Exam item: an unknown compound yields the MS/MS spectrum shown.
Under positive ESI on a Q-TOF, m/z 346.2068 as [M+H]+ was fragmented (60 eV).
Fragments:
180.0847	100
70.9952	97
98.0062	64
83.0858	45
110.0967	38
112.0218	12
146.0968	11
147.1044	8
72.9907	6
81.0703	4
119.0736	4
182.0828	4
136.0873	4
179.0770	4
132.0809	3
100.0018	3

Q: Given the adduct [M+H]+, what is the neutral mass? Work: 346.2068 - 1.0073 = 345.1995 Da.
Mass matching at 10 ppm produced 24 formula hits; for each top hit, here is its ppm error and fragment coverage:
C15H28FN5OS -1.0 ppm, 97%
C18H27N5S +2.3 ppm, 97%
C17H32ClN3S -3.0 ppm, 93%
C17H31NO4S +6.2 ppm, 92%
C15H31N5S2 -7.4 ppm, 93%
Rather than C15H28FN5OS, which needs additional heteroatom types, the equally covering C18H27N5S is selected (+2.3 ppm, RDBE 8).
Working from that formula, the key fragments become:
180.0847 C10H14NS+, loss of C8H14N4
112.0218 C5H6NS+, loss of C13H22N4
98.0062 C4H4NS+, loss of C14H24N4
83.0858 C6H11+, loss of C12H17N5S
81.0703 C6H9+, loss of C12H19N5S
Fragment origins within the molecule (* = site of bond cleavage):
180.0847 *Cc1csc(C2CCCCC2)n1
98.0062 *Cc1csc(*)n1
83.0858 *C1CCCCC1
81.0703 *C1CCCCC1
Best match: C(NCc1csc(C2CCCCC2)n1)C1CCc2nnc(C)n2C1 [C18H27N5S]
